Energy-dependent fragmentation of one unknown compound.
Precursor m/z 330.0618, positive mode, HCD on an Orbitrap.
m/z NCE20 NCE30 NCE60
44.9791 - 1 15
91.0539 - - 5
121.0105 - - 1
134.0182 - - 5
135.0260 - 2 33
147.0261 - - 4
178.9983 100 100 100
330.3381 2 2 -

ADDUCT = [M+H]+
FRAGMENTS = 178.9983 C9H7S2+
FORMULA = C17H15NO2S2
SMILES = COc1ccc(C(=O)NC(c2ccsc2)c2cccs2)cc1
